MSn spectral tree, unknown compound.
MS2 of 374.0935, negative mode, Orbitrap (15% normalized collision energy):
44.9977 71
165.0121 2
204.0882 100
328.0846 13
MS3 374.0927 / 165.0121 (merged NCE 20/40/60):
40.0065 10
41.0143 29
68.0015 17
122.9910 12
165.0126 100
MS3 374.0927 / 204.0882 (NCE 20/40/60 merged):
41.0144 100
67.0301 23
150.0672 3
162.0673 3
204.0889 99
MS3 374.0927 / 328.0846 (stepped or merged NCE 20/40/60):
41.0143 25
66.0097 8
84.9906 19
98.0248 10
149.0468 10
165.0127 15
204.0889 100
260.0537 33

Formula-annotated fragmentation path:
C16H16N5O4S-, minus C7H6O3S gives C9H10N5O-
By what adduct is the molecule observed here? [M+HCOO]-. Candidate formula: C15H15N5O2S. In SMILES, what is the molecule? N1(C(=O)Cc2ccsc2)CC(Oc2cc(C)nc3ncnn23)C1.
